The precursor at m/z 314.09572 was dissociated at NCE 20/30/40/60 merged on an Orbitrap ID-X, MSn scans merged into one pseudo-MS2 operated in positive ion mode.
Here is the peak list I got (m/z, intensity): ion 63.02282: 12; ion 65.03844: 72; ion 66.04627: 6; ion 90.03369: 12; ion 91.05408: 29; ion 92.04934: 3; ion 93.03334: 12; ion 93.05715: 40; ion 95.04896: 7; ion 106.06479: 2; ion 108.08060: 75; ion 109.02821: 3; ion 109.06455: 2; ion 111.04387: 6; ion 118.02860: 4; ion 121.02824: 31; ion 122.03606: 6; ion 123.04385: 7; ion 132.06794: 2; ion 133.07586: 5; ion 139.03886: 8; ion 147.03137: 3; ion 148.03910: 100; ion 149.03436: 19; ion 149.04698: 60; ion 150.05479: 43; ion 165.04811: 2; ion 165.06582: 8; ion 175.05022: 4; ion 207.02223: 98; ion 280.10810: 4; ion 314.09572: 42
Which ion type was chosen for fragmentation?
[M+H]+
So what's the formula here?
C16H15N3O2S
What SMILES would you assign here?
Cc1cccc(NC(=S)NN=Cc2ccc3c(c2)OCO3)c1
